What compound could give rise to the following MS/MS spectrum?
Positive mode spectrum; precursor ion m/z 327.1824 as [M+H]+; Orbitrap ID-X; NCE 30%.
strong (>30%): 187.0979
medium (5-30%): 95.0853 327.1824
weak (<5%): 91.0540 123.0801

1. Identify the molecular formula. C18H22N4O2
2. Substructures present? amide, nitrile, benzene ring, imidazole
3. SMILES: CCn1c(NC(=O)CCC2CCOCC2)nc2cc(C#N)ccc21
